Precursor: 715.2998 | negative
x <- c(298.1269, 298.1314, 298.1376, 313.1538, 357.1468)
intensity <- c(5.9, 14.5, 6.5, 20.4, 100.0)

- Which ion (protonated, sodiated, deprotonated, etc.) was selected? [2M-H]-
- What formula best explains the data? C19H22N2O5
- Major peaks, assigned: 357.1468 C19H21N2O5-; 313.1538 C18H21N2O3-
- Predicted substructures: carboxylic acid; amide; methoxy; benzene ring; indole; pyrrolidine
- Inferred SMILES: COc1cc2cc(C(=O)N3CCC4(C(=O)O)CCCC34)[nH]c2cc1OC
- Instrument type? Bruker timsTOF Pro 2
- Which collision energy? stepped 20/40/60 eV
- Collision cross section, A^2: 261.2
